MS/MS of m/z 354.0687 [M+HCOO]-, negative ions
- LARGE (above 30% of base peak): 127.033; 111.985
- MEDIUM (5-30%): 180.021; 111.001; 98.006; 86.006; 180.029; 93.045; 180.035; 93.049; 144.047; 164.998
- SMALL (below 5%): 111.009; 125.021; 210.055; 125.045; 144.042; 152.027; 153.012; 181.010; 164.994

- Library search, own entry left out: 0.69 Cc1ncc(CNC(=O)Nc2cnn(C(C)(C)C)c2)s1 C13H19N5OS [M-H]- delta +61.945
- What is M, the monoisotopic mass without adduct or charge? 309.0703
- what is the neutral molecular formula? C14H16ClN3OS
- Fragment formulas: 180.021 C9H7ClNO-, 164.998 C8H4ClNO-, 144.047 C9H6NO-, 127.033 C7H8Cl-, 111.001 C6H4Cl-, 98.006 C4H4NS-, 86.006 C3H4NS-
- Putative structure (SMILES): c1cc(C(C)NC(=O)NCc2cnc(C)s2)ccc1Cl
- Which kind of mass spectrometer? Bruker timsTOF Pro 2
- CE: 40 eV
- Collision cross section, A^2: 184.7
